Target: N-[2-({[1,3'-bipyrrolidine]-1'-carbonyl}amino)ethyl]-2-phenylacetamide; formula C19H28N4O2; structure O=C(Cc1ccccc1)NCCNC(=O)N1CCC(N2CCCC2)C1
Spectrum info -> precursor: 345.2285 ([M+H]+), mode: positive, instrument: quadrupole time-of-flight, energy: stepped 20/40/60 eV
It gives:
+++, 30-100%: [113.1077, 141.1392]
++, 5-30%: [70.0656, 87.0555, 91.0546, 96.0811, 139.0871, 345.2297]
